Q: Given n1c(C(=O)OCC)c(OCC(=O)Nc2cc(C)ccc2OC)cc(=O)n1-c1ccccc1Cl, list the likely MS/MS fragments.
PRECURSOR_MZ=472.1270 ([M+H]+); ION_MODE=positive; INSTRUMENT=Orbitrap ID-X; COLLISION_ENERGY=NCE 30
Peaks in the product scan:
148.0757 | 50 "C9H10NO+"; 150.0913 | 46 "C9H12NO+"; 178.0863 | 100 "C10H12NO2+"; 279.0169 | 35 "C12H8ClN2O4+"; 295.0483 | 74 "C13H12ClN2O4+"; 382.0952 | 39 "C20H17ClN3O3+"; 398.0901 | 87 "C20H17ClN3O4+"; 426.0850 | 72 "C21H17ClN3O5+"
